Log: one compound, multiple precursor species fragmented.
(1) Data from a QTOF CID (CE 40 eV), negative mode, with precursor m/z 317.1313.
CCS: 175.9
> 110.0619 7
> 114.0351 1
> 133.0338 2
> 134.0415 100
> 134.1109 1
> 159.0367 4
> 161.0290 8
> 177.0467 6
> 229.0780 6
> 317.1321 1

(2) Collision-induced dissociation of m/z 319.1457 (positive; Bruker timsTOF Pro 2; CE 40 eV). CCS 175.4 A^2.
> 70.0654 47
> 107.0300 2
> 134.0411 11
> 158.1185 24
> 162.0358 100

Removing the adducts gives 318.1386 from 317.1313 as [M-H]-, 318.1384 from 319.1457 as [M+H]+.
- Composition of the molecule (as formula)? C17H19FN2O3
- What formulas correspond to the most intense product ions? from the [M+H]+ precursor, 162.0358 C9H5FNO+, 158.1185 C8H16NO2+, 134.0411 C8H5FN+, 70.0654 C4H8N+
- In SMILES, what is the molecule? CCOC(=O)CC1CCCN1C(=O)c1c[nH]c2cc(F)ccc12
